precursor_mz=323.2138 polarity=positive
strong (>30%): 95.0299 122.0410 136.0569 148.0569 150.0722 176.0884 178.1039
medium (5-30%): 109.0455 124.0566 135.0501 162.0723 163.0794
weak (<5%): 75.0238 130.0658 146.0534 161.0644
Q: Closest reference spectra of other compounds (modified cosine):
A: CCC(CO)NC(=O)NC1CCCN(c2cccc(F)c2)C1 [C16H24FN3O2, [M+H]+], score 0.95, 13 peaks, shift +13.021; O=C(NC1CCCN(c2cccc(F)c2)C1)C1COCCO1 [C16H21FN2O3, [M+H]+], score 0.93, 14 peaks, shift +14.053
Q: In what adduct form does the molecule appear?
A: [M+H]+
Q: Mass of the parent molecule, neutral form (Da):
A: 322.2057
Q: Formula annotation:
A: C18H27FN2O2
Q: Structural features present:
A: alcohol, secondary amine, aniline nitrogen, benzene ring, piperidine, aryl fluoride
Q: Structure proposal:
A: Fc1cccc(N2CCCC(NCC(O)CC3(O)CCC3)C2)c1
Q: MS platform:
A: Bruker timsTOF Pro 2
Q: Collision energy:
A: 60 eV
Q: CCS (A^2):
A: 178.2
